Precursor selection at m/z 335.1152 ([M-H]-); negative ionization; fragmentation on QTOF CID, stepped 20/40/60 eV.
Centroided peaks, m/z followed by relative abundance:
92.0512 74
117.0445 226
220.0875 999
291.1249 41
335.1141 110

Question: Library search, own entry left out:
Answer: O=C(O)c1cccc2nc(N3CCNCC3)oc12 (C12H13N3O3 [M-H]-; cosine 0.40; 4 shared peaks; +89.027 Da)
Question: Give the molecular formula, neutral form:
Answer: C18H16N4O3
Question: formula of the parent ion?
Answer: C18H15N4O3-
Question: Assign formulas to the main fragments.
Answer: 291.1249 C17H15N4O-; 220.0875 C14H10N3-
Question: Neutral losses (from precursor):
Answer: CO2 (carbon dioxide) to 291.1249
Question: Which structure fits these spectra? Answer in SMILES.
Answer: n1c(C(=O)N(C)CC(=O)O)nn(-c2ccccc2)c1-c1ccccc1
